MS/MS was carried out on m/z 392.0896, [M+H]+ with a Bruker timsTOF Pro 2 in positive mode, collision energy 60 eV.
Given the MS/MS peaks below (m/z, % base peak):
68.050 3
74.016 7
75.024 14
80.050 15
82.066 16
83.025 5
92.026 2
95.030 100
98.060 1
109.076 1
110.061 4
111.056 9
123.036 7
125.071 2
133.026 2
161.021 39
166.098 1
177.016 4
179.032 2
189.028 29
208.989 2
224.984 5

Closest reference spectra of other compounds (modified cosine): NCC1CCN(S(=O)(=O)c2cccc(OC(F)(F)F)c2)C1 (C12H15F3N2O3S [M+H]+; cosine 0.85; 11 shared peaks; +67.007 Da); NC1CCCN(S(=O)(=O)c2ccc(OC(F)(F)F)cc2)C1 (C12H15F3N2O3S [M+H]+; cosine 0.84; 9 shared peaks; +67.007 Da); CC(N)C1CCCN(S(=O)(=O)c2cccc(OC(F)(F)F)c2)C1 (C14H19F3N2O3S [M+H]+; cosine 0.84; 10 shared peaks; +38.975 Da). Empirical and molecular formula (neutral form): C15H16F3N3O4S. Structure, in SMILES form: c1cc(OC(F)(F)F)ccc1S(=O)(=O)N1CCCC(c2nc(C)no2)C1.
